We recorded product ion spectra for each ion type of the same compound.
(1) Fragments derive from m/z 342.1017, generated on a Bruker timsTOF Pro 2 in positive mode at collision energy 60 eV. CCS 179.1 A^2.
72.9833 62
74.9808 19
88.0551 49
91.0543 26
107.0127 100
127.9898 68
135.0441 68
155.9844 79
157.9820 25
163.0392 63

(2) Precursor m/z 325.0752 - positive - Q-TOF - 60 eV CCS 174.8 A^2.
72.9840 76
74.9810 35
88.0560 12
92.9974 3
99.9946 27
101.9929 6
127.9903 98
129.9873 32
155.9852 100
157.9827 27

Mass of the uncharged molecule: 341.0944 from 342.1017 as [M+H]+; 341.0945 from 325.0752 as [M+H-NH3]+.
Formula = C15H17ClFN3O3
Fragments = from the [M+H-NH3]+ precursor, 155.9852 C6H3ClNO2+, 127.9903 C5H3ClNO+, 99.9946 C4H3ClN+, 88.0560 C4H7FN+
Smiles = O=C(c1cnc(OCC2CC2)c(Cl)c1)N1CC(F)CC1C(N)=O
